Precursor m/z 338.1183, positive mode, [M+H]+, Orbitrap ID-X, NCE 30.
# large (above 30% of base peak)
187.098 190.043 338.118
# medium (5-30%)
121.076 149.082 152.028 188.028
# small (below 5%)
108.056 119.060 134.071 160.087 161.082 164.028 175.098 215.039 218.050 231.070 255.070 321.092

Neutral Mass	337.1110
Formula	C16H15N7S
Rdbe	13
Smiles	Cc1cc(NC2CN(c3ncnc4ccsc34)C2)n2nccc2n1
Name	N-{5-methylpyrazolo[1,5-a]pyrimidin-7-yl}-1-{thieno[3,2-d]pyrimidin-4-yl}azetidin-3-amine
